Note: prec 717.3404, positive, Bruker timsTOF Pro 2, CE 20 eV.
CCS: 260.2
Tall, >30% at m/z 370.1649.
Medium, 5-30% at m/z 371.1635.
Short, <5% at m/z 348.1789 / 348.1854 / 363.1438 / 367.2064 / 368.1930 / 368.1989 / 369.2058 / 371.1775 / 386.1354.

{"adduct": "[2M+Na]+", "formula": "C20H21N5O"}
